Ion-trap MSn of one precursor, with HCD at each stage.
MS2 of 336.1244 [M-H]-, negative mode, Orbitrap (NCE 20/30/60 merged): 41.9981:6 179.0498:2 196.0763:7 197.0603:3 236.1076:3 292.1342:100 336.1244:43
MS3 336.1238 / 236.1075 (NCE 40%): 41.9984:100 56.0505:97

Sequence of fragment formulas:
C20H18NO4-, minus C4H4O3 gives C16H14NO-
formula	C20H19NO4
smiles	O=C(O)c1ccccc1-c1ccccc1C(=O)NC1CC2CCC1O2
